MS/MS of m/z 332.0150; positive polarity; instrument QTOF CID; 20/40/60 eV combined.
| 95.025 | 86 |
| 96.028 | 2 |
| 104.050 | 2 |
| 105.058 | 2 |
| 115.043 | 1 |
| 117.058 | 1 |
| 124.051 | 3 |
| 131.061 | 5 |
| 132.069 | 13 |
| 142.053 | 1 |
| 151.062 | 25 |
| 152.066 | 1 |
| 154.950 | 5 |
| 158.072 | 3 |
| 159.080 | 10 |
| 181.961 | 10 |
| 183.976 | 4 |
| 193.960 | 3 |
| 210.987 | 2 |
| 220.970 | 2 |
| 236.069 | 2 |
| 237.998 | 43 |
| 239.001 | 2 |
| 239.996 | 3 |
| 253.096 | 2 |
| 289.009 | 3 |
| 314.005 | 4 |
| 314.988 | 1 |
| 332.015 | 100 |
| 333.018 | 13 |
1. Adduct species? [M+H]+
2. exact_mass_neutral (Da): 331.0069
3. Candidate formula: C13H10BrN5O
4. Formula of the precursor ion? C13H11BrN5O+
5. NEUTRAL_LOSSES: H2O (water) to 314.005
6. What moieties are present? amide, benzene ring, pyrazole, aryl bromide
7. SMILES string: O=C(Nc1cnn(-c2ccccc2Br)c1)c1cc[nH]n1
